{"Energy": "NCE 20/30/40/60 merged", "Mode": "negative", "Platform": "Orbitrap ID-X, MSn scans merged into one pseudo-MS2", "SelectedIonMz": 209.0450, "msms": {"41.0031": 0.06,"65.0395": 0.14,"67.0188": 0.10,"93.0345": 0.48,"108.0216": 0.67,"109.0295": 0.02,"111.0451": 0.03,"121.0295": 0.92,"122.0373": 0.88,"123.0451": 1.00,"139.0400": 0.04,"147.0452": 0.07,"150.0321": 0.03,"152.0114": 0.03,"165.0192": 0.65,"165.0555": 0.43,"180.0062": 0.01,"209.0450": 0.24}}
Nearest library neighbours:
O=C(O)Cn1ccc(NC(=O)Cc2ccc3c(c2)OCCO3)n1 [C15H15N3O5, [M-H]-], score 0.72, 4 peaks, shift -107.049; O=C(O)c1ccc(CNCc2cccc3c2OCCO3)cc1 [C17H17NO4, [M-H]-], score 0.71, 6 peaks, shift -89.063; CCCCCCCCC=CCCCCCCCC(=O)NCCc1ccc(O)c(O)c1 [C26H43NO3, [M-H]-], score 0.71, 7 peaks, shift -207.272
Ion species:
[M-H]-
Formula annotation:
C10H10O5
Natural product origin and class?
Shikimates and Phenylpropanoids > Coumarins > Isocoumarins
Putative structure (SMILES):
CC1OC(=O)c2c(O)ccc(O)c2C1O
Organisms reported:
Paraconiothyrium sporulosum
